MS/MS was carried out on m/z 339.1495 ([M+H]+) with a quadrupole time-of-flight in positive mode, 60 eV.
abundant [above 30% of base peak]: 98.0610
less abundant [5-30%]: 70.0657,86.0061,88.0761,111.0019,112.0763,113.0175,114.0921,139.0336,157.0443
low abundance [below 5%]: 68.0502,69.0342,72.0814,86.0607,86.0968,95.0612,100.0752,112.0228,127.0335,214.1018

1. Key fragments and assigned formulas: 157.0443 C6H9N2OS+; 139.0336 C6H7N2S+; 98.0610 C5H8NO+
2. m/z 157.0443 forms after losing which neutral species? C9H14N2O2
3. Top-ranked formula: C15H22N4O3S
4. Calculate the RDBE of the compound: 7
5. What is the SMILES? CN1CCOC(CN(C(=O)CN2CCCC2=O)c2nccs2)C1
